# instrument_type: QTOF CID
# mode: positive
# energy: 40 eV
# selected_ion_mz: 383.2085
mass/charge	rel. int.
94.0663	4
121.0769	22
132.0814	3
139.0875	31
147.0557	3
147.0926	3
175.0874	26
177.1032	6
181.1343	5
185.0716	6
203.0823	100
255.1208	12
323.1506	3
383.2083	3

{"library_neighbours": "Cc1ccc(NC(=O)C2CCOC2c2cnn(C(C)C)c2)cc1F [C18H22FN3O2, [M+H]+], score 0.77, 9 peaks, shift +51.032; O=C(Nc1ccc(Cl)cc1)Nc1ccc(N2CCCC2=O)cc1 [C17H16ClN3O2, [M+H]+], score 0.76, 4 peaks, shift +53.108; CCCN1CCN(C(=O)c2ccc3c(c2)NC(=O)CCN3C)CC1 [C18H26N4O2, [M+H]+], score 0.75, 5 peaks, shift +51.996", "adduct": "[M+H]+", "neutral_mass": "382.2005", "formula": "C21H26N4O3", "smiles": "C1CC(=O)Nc2ccc(NC(=O)C3CCOC3c3cnn(C(C)C)c3)cc2C1"}
